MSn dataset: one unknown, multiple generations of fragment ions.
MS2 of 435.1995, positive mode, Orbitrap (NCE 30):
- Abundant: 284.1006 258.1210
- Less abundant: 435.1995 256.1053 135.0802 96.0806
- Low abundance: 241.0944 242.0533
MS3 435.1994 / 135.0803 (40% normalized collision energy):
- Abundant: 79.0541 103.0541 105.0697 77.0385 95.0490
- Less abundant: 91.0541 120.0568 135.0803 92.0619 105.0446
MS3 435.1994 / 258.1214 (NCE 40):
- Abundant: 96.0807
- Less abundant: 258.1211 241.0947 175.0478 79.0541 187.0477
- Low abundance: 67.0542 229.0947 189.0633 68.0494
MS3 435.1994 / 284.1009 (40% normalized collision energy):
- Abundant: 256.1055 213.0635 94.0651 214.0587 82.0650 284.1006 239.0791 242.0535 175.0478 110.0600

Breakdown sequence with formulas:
C22H26F3N4O2+, minus C13H15F3N4O gives C9H11O+
C22H26F3N4O2+, minus C10H11NO2 gives C12H15F3N3+
C22H26F3N4O2+, minus C9H13NO gives C13H13F3N3O+
Question: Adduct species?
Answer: [M+H]+
Question: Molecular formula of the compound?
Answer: C22H25F3N4O2
Question: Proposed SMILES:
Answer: COc1ccc(CCNC(=O)N2CCC3CN(c4ccc(C(F)(F)F)cn4)CC32)cc1
